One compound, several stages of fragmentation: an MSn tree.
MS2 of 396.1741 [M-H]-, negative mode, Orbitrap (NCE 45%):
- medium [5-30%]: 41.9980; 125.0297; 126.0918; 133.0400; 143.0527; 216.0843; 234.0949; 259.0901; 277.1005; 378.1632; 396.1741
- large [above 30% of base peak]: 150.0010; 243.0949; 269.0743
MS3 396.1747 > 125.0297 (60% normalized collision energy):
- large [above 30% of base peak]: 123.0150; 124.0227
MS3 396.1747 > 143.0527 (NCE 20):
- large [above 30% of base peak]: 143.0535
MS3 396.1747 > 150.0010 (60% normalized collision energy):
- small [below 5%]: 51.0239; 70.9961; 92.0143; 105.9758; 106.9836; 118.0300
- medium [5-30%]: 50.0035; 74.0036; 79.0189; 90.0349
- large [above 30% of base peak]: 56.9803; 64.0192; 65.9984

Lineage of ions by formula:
C22H26N3O2S- -(C16H19N2O2)-> C6H7NS-
C22H26N3O2S- -(C15H22N2O)-> C7H4NOS-
Formula: C22H27N3O2S
Smiles: C(=O)(Nc1sc2c(c1C(N)=O)CCN(Cc1ccccc1)C2)C1CCCCC1
